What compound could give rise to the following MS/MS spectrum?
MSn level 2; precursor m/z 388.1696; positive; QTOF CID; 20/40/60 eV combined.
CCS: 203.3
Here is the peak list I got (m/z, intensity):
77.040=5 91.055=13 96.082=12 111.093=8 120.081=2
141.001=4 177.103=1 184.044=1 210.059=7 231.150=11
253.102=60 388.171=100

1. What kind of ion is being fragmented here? [M+H]+
2. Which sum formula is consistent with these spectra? C20H25N3O3S
3. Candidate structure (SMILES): O=C(CN1CCC(NS(=O)(=O)c2ccccc2)CC1)NCc1ccccc1
4. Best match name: 2-(4-benzenesulfonamidopiperidin-1-yl)-N-benzylacetamide
